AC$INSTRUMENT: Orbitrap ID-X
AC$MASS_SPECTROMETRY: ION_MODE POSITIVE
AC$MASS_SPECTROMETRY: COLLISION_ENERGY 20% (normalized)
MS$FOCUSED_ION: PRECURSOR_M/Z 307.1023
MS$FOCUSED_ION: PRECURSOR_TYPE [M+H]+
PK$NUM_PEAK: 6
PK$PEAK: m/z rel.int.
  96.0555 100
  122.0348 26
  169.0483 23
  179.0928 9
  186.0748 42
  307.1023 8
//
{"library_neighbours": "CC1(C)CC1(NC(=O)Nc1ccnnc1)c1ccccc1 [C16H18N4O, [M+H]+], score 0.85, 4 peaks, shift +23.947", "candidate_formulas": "C14H15FN4OS (-0.1 ppm), C12H17F2N2O3P (+1.8 ppm), C11H21F3O2S2 (+5.0 ppm); 28 CHNOPSFCl formulas within 5 ppm", "formula": "C14H15FN4OS", "groups": "urea; thioether; benzene ring; pyrimidine; aryl fluoride", "smiles": "O=C(NCCCSc1ccc(F)cc1)Nc1ncccn1"}
